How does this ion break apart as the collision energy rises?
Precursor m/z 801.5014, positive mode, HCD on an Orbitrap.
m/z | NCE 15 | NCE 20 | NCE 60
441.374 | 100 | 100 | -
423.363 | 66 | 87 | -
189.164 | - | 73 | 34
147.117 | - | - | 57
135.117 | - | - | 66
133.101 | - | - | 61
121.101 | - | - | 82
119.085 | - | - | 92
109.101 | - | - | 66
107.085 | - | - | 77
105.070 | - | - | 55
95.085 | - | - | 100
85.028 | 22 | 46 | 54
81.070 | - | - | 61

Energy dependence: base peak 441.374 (C30H49O2+) at low CE -> 95.085 (C7H11+) at high CE.
Adduct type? [M+H]+. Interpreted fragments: 441.374 C30H49O2+; 423.363 C30H47O+; 189.164 C14H21+; 147.117 C11H15+; 135.117 C10H15+; 133.101 C10H13+; 121.101 C9H13+; 119.085 C9H11+. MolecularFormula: C42H72O14. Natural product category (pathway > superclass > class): Terpenoids > Triterpenoids > Cucurbitane triterpenoids. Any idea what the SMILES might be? CC(CCC(OC1OC(CO)C(O)C(O)C1O)C(C)(C)O)C1CCC2(C)C3CC=C4C(CCC(OC5OC(CO)C(O)C(O)C5O)C4(C)C)C3(C)C(O)CC12C. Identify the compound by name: Mogroside IIe.
